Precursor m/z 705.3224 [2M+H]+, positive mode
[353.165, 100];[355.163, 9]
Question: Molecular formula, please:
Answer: C16H24N4O3S
Question: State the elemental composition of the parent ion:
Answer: C32H49N8O6S2+
Question: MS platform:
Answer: Bruker timsTOF Pro 2
Question: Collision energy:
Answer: 20 eV
Question: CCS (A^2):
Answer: 259.2
